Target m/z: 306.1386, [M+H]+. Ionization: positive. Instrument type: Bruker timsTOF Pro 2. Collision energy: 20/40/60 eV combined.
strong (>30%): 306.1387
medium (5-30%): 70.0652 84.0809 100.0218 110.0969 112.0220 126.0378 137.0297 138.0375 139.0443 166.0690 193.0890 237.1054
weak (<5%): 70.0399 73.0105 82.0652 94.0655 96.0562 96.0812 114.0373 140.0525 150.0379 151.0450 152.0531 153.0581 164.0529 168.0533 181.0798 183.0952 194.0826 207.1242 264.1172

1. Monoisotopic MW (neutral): 305.1310
2. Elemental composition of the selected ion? C14H20N5OS+
3. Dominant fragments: 237.1054 C12H17N2OS+, 166.0690 C9H12NS+, 139.0443 C7H9NS+, 138.0375 C7H8NS+, 126.0378 C6H8NS+, 112.0220 C5H6NS+, 100.0218 C4H6NS+, 84.0809 C5H10N+
4. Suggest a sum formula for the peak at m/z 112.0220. C5H6NS+
5. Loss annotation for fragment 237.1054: C2H3N3
6. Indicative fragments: 84.0809 = tetrahydropyridinium (piperidine type)
7. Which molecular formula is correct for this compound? C14H19N5OS
8. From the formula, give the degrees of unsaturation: 8
9. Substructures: amide, piperidine, thiazole
10. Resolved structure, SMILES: CC(C(=O)N1CCCCC1c1nc(C)cs1)n1cncn1
